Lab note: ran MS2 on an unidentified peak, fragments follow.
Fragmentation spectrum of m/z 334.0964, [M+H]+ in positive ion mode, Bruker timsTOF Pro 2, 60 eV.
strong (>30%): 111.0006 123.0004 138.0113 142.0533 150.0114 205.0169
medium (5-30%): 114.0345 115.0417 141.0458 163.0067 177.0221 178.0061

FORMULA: C16H16ClN3O3
SMILES: O=C(O)C1CCN(C(=O)c2cnn(-c3ccccc3Cl)c2)CC1
